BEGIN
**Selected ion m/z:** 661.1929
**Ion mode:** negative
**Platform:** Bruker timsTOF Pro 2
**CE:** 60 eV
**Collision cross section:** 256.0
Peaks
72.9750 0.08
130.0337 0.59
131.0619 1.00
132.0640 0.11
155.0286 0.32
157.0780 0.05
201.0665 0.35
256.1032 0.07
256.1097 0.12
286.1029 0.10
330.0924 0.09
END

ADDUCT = [2M-H]-
FORMULA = C16H17N3O3S
PRECURSOR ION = C32H33N6O6S2-
FRAGMENTS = 286.1029 C15H16N3OS-, 130.0337 C5H8NOS-, 72.9750 C2HOS-
SMILES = Cc1ccccc1-n1c(SCC(=O)NC2CC2)nc(O)cc1=O
NAME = N-cyclopropyl-2-{[4-hydroxy-1-(2-methylphenyl)-6-oxo-1,6-dihydropyrimidin-2-yl]sulfanyl}acetamide
